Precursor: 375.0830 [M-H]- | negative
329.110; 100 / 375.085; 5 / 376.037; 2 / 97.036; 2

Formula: C15H18F2N2O5S
Smiles: O=S1(=O)CCN(Cc2cccc3c2OC(F)(F)O3)C(CC(=O)NC)C1
Name: 2-{4-[(2,2-difluoro-1,3-dioxaindan-4-yl)methyl]-1,1-dioxo-1lambda6-thiomorpholin-3-yl}-N-methylacetamide
Instrument: Bruker timsTOF Pro 2
Collision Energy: 20/40/60 eV combined
Ccs: 180.9
